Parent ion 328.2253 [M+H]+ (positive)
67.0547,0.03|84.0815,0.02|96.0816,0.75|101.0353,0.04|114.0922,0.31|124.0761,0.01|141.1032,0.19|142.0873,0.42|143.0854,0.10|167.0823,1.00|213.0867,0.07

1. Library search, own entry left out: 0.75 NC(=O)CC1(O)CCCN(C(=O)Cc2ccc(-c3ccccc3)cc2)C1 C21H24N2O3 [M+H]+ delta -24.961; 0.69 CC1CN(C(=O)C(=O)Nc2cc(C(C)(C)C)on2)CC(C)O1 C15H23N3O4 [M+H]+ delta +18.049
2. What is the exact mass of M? 327.2158
3. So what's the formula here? C16H29N3O4
4. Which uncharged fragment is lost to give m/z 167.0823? C8H19NO2
5. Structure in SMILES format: CCCNC(=O)NC(=O)CNC1(C(=O)OC(C)(C)C)CCCC1
6. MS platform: Bruker timsTOF Pro 2
7. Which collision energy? 40 eV
8. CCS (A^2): 186.5
